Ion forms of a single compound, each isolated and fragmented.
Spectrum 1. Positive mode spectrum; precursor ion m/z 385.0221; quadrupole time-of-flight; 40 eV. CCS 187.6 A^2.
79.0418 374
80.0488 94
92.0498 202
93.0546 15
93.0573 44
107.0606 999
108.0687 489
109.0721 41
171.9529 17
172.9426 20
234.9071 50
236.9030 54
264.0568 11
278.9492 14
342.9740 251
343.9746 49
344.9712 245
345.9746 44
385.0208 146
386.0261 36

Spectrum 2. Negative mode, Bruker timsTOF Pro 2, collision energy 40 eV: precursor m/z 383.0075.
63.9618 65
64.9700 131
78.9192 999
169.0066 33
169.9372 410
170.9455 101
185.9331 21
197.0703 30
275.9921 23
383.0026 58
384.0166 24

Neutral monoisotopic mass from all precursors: 384.0148 from 385.0221 as [M+H]+, 384.0148 from 383.0075 as [M-H]-.
FORMULA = C15H17BrN2O3S
FRAGMENTS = from the [M+H]+ precursor, 342.9740 C12H12BrN2O3S+, 108.0687 C6H8N2+, 107.0606 C6H7N2+, 92.0498 C6H6N+, 79.0418 C5H5N+
SMILES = c1(S(=O)(=O)NCc2cccnc2)ccc(Br)c(OCCC)c1
